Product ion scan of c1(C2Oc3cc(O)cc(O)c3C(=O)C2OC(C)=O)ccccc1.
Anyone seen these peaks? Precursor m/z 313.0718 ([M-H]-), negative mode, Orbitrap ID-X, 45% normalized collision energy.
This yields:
* 59.014, 0.03 <C2H3O2->
* 147.009, 0.02 <C8H3O3->
* 197.061, 0.07 <C13H9O2->
* 209.061, 0.04 <C14H9O2->
* 225.056, 0.02 <C14H9O3->
* 253.051, 1.00 <C15H9O4->
* 271.062, 0.10 <C15H11O5->
